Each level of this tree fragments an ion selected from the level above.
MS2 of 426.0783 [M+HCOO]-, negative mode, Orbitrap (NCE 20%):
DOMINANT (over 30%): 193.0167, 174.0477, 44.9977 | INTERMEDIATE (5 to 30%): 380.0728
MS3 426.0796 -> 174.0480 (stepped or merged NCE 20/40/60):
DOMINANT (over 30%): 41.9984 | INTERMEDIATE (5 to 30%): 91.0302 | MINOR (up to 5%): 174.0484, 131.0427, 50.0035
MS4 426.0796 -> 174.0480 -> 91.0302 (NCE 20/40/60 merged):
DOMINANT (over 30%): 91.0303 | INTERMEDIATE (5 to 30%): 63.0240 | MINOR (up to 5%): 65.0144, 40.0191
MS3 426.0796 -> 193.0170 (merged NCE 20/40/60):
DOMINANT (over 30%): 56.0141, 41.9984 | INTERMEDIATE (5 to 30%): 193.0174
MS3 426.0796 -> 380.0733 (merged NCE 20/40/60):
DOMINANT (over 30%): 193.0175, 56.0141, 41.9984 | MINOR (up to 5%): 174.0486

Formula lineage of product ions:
C17H15ClF2N5O4- -(C11H9ClN2O3)-> C6H6F2N3O- -(CH3F2NO)-> C5H3N2-
C17H15ClF2N5O4- -(CH2O2)-> C16H13ClF2N5O2-
So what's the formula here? C16H14ClF2N5O2. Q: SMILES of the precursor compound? Cn1cc(C(=O)NCCc2nc(-c3ccc(Cl)cc3)no2)c(C(F)F)n1.
